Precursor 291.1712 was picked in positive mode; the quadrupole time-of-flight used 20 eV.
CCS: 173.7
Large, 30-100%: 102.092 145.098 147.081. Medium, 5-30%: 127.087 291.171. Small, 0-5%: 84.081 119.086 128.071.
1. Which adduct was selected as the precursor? [M+H]+
2. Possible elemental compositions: C9H22N8OS (+0.7 ppm), C14H27O4P (-2.7 ppm), C16H22N2O3 (+3.0 ppm), C14H24F2N2S (+3.8 ppm), C14H19FN6 (-5.5 ppm); 15 CHNOPSFCl formulas within 10 ppm
3. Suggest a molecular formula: C16H22N2O3
4. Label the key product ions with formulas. 147.081 C10H11O+, 145.098 C6H13N2O2+, 102.092 C5H12NO+
5. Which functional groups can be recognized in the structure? alcohol; urea; benzene ring; pyrrolidine
6. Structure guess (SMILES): Cc1cccc2c1OCCC2NC(=O)N1CCCC1CO
7. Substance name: (2S)-2-(hydroxymethyl)-N-[(4S)-8-methyl-3,4-dihydro-2H-1-benzopyran-4-yl]pyrrolidine-1-carboxamide
